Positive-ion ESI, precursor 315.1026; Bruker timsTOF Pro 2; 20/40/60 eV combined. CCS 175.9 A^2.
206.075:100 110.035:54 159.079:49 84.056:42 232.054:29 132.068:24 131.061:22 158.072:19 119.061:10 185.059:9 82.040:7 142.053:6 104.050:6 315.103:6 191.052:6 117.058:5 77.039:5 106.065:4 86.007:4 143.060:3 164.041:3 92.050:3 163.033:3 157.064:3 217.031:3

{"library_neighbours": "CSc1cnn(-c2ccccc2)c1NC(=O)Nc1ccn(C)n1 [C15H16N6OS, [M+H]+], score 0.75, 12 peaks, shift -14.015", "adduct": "[M+H]+", "neutral_mass": "314.0950", "formula": "C14H14N6OS", "fragments": "232.054 C11H10N3OS+, 206.075 C10H12N3S+, 158.072 C9H8N3+, 142.053 C9H6N2+, 110.035 C4H4N3O+, 84.056 C3H6N3+, 82.040 C3H4N3+, 77.039 C6H5+", "rdbe": "11", "name": "3-[4-(methylsulfanyl)-1-phenyl-1H-pyrazol-5-yl]-1-(1H-pyrazol-3-yl)urea", "smiles": "CSc1cnn(-c2ccccc2)c1NC(=O)Nc1cc[nH]n1"}
